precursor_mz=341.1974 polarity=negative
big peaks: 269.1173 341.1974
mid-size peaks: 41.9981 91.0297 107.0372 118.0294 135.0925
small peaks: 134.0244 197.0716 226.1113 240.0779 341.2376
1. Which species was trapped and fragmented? [M-H]-
2. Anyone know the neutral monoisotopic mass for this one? 342.2056
3. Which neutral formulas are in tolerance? C15H31FO7 (-2.1 ppm), C19H26N4O2 (-2.6 ppm), C12H26N10S (-4.6 ppm); 18 CHNOPSFCl formulas within 5 ppm
4. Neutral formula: C19H26N4O2
5. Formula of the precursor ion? C19H25N4O2-
6. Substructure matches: amide; tertiary amine; benzene ring; pyrazole
7. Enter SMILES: CN(C)CCOc1ccc(NC(=O)c2n[nH]c3c2CCCCC3)cc1
8. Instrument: Orbitrap ID-X
9. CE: merged NCE 20/45/60
